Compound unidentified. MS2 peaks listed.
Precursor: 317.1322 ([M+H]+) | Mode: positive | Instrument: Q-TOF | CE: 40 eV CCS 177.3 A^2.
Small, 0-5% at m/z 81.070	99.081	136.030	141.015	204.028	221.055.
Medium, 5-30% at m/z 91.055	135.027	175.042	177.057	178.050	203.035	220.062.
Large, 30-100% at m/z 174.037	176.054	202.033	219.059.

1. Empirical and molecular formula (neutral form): C17H20N2O2S
2. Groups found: amide; benzene ring; thiazole
3. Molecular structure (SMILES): Cc1nc(-c2cccc(C(=O)NC3(C)CCOCC3)c2)cs1
